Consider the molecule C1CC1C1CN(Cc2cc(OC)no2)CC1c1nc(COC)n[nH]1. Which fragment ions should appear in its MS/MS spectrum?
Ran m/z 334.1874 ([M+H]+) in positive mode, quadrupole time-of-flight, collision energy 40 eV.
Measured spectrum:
- 112.040:80 "C5H6NO2+"
- 122.097:100 "C8H12N+"
- 134.073:33 "C7H8N3+"
- 134.097:39
- 162.103:65 "C9H12N3+"
- 175.123:35 "C11H15N2+"
- 203.129:40 "C11H15N4+"
- 235.156:100 "C12H19N4O+"
CCS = 181.9
